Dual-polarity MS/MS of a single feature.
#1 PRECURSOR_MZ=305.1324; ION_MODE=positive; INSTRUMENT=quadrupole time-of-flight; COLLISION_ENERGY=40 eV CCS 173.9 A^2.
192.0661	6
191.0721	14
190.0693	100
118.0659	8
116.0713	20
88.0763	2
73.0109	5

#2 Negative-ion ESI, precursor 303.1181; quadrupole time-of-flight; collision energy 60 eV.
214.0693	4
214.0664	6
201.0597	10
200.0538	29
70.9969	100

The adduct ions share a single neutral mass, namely 304.1251 from 305.1324 as [M+H]+; 304.1254 from 303.1181 as [M-H]-.
- Which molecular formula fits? C16H20N2O2S
- Propose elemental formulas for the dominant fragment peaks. from the [M+H]+ precursor, 190.0693 C11H12NS+; 116.0713 C5H10NO2+
- Inferred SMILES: Cc1ccc(-c2nc(C)c(C(C)N(C)CC(=O)O)s2)cc1
